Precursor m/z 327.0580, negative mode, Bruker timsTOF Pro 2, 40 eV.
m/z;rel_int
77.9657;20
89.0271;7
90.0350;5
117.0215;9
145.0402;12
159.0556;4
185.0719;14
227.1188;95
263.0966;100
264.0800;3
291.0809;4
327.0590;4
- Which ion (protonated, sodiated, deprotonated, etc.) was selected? [M-H]-
- Which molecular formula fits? C14H17ClN2O3S
- PRECURSOR_FORMULA: C14H16ClN2O3S-
- Main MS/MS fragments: 291.0809 C14H15N2O3S-; 90.0350 C6H4N-; 89.0271 C6H3N-; 77.9657 NO2S-
- What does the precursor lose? ClH (hydrogen chloride) to 291.0809
- Which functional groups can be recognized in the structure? amide, sulfonamide, benzene ring, pyrrolidine, aryl chloride
- Resolved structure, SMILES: NS(=O)(=O)c1ccc(C(=O)N2CCC(C3CC3)C2)cc1Cl
